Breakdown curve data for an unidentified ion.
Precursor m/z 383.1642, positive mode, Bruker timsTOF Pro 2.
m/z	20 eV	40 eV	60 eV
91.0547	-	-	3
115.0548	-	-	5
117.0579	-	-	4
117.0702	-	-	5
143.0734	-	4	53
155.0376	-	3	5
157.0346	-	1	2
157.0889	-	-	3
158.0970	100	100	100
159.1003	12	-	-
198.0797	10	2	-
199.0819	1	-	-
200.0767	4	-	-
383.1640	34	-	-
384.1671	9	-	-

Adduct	[M+H]+
Fragments	198.0797 C9H13ClN3+; 158.0970 C11H12N+; 143.0734 C10H9N+
Formula	C21H23ClN4O
Smiles	CC(C(=O)N1CCN(c2ccc(Cl)cn2)CC1)c1cn(C)c2ccccc12
